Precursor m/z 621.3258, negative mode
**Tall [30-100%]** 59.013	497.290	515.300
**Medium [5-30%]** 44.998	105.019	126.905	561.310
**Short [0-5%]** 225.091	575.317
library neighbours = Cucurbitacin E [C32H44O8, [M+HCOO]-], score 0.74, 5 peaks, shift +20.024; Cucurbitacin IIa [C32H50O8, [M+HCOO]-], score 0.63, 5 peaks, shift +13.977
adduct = [M+HCOO]-
candidate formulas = C21H41F5N10O3 (-1.3 ppm), C18H42F6N10O4 (-3.2 ppm), C32H48O9 (-3.9 ppm); 146 CHNOPSFCl formulas within 5 ppm
formula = C32H48O9
fragments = 515.300 C30H43O7-, 497.290 C30H41O6-, 225.091 C15H13O2-, 59.013 C2H3O2-, 44.998 CHO2-
class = Steroid lactones
np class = Terpenoids / Steroids
smiles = COC1CC(OC2CCC3(C)C(CCC4C3CCC3(C)C(C5=CC(=O)OC5)C(OC(C)=O)CC43O)C2)OC(C)C1O
name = Oleandrin
instrument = Orbitrap ID-X
collision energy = merged NCE 15/20/60
